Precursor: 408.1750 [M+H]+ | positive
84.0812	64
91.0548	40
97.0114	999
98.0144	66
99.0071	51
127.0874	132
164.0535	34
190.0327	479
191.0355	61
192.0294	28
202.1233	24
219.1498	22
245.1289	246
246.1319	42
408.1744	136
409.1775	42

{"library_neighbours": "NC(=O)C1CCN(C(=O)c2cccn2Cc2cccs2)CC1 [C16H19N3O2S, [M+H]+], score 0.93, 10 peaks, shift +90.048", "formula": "C23H25N3O2S", "diagnostic_ions": "91.0548 = benzyl/tropylium, 84.0812 = tetrahydropyridinium (piperidine type)", "rdbe": "13", "smiles": "c1ccc(CC(=O)N2CCCC(NC(=O)c3cccn3Cc3cccs3)C2)cc1", "name": "N-[1-(2-phenylacetyl)piperidin-3-yl]-1-[(thiophen-2-yl)methyl]-1H-pyrrole-2-carboxamide", "instrument": "Bruker timsTOF Pro 2", "collision_energy": "stepped 20/40/60 eV", "ccs": "189.2"}
